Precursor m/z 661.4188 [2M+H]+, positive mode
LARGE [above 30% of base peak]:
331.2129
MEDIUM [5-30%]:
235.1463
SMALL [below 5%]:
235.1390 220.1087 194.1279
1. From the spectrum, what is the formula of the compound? C18H26N4O2
2. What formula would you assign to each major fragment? 331.2129 C18H27N4O2+
3. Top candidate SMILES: Cc1c(C2C(C(=O)NCC3=CCCCC3)CC(=O)N2C)cnn1C
4. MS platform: Bruker timsTOF Pro 2
5. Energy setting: 20 eV
6. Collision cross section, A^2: 275.1
